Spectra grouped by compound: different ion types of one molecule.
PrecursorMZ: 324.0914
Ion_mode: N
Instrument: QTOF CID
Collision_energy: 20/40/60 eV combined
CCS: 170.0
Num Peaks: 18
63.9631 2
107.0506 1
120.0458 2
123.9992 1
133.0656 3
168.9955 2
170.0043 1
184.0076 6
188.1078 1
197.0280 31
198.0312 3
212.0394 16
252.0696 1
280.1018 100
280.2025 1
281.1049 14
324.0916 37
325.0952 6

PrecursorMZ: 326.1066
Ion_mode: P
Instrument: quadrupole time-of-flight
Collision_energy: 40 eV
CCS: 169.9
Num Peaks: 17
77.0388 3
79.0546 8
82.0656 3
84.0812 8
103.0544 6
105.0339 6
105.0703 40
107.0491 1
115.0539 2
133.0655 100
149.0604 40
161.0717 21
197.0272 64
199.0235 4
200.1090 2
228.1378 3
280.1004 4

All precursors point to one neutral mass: 325.0987 from 324.0914 as [M-H]-; 325.0993 from 326.1066 as [M+H]+.
What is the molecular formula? C15H19NO5S
What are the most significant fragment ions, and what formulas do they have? from the [M+H]+ precursor, 197.0272 C9H9O3S+; 133.0655 C9H9O+; 105.0703 C8H9+; 84.0812 C5H10N+; 79.0546 C6H7+
Which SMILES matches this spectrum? O=C(O)C1CCCN(S(=O)(=O)c2ccc3c(c2)CCCO3)C1
